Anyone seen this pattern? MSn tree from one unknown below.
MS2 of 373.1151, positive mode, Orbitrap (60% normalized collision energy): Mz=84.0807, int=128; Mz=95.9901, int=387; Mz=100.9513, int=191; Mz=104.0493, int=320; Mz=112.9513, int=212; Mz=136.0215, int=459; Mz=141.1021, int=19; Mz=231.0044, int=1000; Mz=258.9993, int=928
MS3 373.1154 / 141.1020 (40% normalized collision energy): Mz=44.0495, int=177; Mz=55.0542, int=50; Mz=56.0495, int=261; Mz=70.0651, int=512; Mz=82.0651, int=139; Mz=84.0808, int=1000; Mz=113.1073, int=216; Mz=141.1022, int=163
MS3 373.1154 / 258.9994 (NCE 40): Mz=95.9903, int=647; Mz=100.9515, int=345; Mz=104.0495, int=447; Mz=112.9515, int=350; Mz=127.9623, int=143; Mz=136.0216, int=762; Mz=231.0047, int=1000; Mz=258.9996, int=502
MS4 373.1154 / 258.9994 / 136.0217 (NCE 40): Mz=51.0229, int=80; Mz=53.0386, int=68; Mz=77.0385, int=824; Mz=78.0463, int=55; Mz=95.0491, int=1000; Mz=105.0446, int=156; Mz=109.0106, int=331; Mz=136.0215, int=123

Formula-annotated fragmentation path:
C18H21N4OS2+, minus C11H8N2S2 gives C7H13N2O+
C18H21N4OS2+, minus C6H14N2 gives C12H7N2OS2+
Adduct	[M+H]+
Formula	C18H20N4OS2
Smiles	CNC1CCCN(C(=O)c2cc3sc(Nc4ccccc4)nc3s2)C1
